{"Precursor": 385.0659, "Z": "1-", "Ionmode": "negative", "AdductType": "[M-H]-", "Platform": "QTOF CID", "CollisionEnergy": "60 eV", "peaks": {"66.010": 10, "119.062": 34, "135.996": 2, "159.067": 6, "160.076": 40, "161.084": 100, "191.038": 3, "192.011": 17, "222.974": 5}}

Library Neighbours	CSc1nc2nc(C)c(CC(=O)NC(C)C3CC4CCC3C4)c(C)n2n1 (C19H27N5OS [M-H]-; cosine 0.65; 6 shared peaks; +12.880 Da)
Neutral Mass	386.0717
Formula	C17H15ClN6OS
Groups	thioether; benzene ring; pyrimidine; aryl chloride
Smiles	Cc1nc2nc(SCc3nc4ccc(Cl)cc4c(=O)[nH]3)nn2c(C)c1C
